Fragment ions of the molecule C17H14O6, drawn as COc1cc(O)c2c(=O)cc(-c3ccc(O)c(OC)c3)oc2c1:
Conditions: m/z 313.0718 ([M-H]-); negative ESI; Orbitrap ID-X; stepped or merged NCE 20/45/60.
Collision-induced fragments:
strong (>30%): 255.0289 [C14H7O5-] 283.0238 [C15H7O6-] 313.0718 [C17H13O6-]
medium (5-30%): 269.0444 [C15H9O5-] 297.0395 [C16H9O6-] 298.0477 [C16H10O6-]
